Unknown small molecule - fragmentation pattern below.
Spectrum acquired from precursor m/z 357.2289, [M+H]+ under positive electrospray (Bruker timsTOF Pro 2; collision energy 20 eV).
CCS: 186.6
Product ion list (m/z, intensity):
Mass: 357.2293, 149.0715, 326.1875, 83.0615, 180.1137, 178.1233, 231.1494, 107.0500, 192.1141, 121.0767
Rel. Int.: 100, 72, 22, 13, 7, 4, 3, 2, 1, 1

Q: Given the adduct [M+H]+, what is the neutral mass? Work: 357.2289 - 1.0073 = 356.2216 Da.
34 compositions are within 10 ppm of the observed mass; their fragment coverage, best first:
C20H28N4O2 +1.1 ppm, 90%
C13H25FN10O +5.4 ppm, 90%
C17H29FN4O3 -2.1 ppm, 88%
C15H29ClN8 +3.5 ppm, 88%
Tied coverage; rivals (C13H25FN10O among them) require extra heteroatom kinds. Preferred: C20H28N4O2, +1.1 ppm, RDBE 9.
Main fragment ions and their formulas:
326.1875 C19H24N3O2+, loss of methylamine (CH5N)
180.1137 C9H14N3O+, loss of C11H15NO
178.1233 C11H16NO+, loss of C9H13N3O
149.0715 C8H9N2O+, loss of C12H20N2O
83.0615 C4H7N2+, loss of C16H22N2O2
Substructure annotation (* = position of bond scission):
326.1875 *C(=O)CC(CNCc1cccc(OC(C)C)c1)C(*)c1nccn1C
180.1137 *C1CC(=O)N(C)C1c1nccn1C
178.1233 *CNCc1cccc(OC(C)C)c1
83.0615 *c1nccn1C
Structure: CC(C)Oc1cccc(CNCC2CC(=O)N(C)C2c2nccn2C)c1 (C20H28N4O2).
